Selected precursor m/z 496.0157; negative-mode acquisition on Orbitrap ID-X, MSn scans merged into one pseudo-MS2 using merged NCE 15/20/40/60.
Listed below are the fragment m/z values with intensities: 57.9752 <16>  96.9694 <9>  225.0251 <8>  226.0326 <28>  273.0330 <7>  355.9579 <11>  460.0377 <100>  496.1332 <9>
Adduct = [M+Cl]-
Formula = C18H15N5O6S2
Name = Necrosulfonamide
Smiles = COc1nccnc1NS(=O)(=O)c1ccc(NC(=O)C=Cc2ccc([N+](=O)[O-])s2)cc1
